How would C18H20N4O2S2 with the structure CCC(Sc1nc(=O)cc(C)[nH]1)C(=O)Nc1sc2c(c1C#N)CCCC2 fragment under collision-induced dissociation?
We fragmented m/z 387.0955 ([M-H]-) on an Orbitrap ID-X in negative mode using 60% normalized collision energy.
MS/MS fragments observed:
Moderate, 5-30%: 285.080, 209.038 [C9H9N2O2S-], 202.044, 194.012, 109.040 [C5H5N2O-], 107.024 [C5H3N2O-], 57.975 | Major, 30-100%: 150.037 [C8H8NS-], 141.012 [C5H5N2OS-]
